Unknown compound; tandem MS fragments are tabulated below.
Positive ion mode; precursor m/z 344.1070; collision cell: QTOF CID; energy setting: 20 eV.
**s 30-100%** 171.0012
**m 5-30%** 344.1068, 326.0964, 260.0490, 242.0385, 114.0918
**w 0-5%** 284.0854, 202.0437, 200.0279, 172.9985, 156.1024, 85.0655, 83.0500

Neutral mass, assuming [M+H]+: 344.1070 - 1.0073 = 343.0997 Da.
77 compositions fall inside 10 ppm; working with C16H19ClFNO4 (+3.1 ppm; RDBE 7).
The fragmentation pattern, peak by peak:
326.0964 C16H18ClFNO3+, loss of water (H2O)
284.0854 C14H16ClFNO2+, loss of acetic acid (C2H4O2)
260.0490 C11H12ClFNO3+, loss of C5H8O
242.0385 C11H10ClFNO2+, loss of C5H10O2
171.0012 C8H5ClFO+, loss of C8H15NO3
114.0918 C6H12NO+, loss of C10H8ClFO3
Structural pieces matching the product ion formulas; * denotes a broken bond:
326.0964 *C(=O)CCN(C(=O)c1cc(C)c(F)cc1Cl)C1CCOCC1
284.0854 *CN(C(=O)c1cc(C)c(F)cc1Cl)C1CCOCC1
260.0490 *N(CCC(=O)O)C(=O)c1cc(C)c(F)cc1Cl
242.0385 *C(=O)CCN(*)C(=O)c1cc(C)c(F)cc1Cl
This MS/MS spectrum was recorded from Cc1cc(C(=O)N(CCC(=O)O)C2CCOCC2)c(Cl)cc1F, which has the formula C16H19ClFNO4.
